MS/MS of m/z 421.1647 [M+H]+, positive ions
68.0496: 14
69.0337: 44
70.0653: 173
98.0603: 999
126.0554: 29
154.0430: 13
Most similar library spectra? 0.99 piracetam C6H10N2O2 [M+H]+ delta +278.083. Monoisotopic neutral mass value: 420.1564. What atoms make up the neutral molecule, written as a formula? C20H25ClN4O4. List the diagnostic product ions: 70.0653 = pyrrolinium (proline/pyrrolidine immonium). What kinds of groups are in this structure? amide; lactam; benzene ring; aryl chloride. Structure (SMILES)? O=C(CN1CCCC1=O)NCC(NC(=O)CN1CCCC1=O)c1ccc(Cl)cc1. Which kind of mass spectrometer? Bruker timsTOF Pro 2. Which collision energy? 60 eV. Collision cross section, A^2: 199.6.
